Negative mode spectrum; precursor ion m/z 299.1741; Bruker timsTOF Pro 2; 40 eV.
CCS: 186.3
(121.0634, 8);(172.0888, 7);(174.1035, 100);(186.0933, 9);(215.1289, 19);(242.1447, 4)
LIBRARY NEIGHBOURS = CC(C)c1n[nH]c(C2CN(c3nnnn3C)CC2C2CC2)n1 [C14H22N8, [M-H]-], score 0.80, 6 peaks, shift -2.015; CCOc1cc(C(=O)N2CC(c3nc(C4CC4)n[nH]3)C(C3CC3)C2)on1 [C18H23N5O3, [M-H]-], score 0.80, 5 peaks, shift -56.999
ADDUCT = [M-H]-
CANDIDATE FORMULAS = C14H20N8 (+0.9 ppm), C13H25ClN6 (-5.2 ppm), C13H24N4O4 (+5.4 ppm); 15 CHNOPSFCl formulas within 10 ppm
FORMULA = C14H20N8
PRECURSOR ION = C14H19N8-
FRAGMENTS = 186.0933 C10H10N4-, 174.1035 C10H12N3-, 172.0888 C10H10N3-, 121.0634 C6H7N3-
SMILES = Cn1nnnc1N1CC(c2nc(C3CC3)n[nH]2)C(C2CC2)C1
